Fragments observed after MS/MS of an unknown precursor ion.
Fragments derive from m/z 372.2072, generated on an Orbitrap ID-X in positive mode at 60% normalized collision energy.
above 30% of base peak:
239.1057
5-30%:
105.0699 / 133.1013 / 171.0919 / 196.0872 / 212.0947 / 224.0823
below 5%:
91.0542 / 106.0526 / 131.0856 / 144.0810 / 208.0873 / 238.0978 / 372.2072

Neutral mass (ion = [M+H]+): 372.2072 - 1.0073 = 371.1999 Da.
Tolerance 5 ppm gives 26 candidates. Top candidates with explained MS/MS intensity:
C16H27ClFN7 -0.3 ppm, 87%
C24H25N3O +0.4 ppm, 100%
C14H23F2N9O +1.5 ppm, 86%
C21H26FN3O2 -2.6 ppm, 100%
Parsimony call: C24H25N3O (+0.4 ppm, RDBE 14) beats C21H26FN3O2, which covers the fragments equally but needs more heteroatom kinds.
How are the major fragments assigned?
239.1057 C14H13N3O+, loss of C10H13
224.0823 C13H10N3O+, loss of C11H16
196.0872 C12H10N3+, loss of C12H16O
133.1013 C10H13+, loss of C14H13N3O
105.0699 C8H9+, loss of C16H17N3O
Give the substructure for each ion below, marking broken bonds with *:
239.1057 *Nc1ccc2c(c1)ncn2-c1ccc(OC)cc1
224.0823 *Nc1ccc2c(c1)ncn2-c1ccc(O*)cc1
133.1013 *Cc1ccc(C(C)C)cc1
With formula C24H25N3O, the structure that explains the spectrum is COc1ccc(-n2cnc3cc(NCc4ccc(C(C)C)cc4)ccc32)cc1.
